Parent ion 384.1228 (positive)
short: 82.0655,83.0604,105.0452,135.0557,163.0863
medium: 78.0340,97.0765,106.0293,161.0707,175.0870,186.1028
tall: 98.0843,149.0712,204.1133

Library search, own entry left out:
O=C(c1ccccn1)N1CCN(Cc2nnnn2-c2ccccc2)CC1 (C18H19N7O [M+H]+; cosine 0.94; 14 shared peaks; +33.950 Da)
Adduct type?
[M+H]+
What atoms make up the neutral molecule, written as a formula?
C19H18ClN5O2
Which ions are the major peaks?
204.1133 C11H14N3O+; 186.1028 C11H12N3+; 175.0870 C10H11N2O+; 149.0712 C8H9N2O+; 106.0293 C6H4NO+; 98.0843 C5H10N2+; 97.0765 C5H9N2+; 78.0340 C5H4N+
Top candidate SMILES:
O=C(c1ccccn1)N1CCN(Cc2nnc(-c3ccccc3Cl)o2)CC1
Identify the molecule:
1-{[5-(2-chlorophenyl)-1,3,4-oxadiazol-2-yl]methyl}-4-(pyridine-2-carbonyl)piperazine
Which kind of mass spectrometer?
Bruker timsTOF Pro 2
CE:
40 eV
CCS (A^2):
188.3
